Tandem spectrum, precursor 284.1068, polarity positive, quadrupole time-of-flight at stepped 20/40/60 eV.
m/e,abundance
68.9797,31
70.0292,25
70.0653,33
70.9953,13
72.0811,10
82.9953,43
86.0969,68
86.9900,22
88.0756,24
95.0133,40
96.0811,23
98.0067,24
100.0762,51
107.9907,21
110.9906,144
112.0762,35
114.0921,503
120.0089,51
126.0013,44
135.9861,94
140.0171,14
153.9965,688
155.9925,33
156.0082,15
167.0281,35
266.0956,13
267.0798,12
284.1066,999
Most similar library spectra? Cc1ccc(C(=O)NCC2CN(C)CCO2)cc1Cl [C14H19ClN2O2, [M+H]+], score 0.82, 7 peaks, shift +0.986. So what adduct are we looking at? [M+H]+. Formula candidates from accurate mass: C12H17N3O3S (+1.6 ppm), C11H19ClFNO4 (+3.0 ppm), C10H22NO4PS (-4.2 ppm); 29 CHNOPSFCl formulas within 10 ppm. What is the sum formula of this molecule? C12H17N3O3S. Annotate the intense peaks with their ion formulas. 153.9965 C6H4NO2S+, 135.9861 C6H2NOS+, 126.0013 C5H4NOS+, 114.0921 C6H12NO+, 110.9906 C5H3OS+, 100.0762 C5H10NO+, 86.0969 C5H12N+, 82.9953 C4H3S+. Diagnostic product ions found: 100.0762 = methylene-morpholinium. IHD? 6. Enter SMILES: CN1CCOC(CNC(=O)c2cc(C(N)=O)cs2)C1.
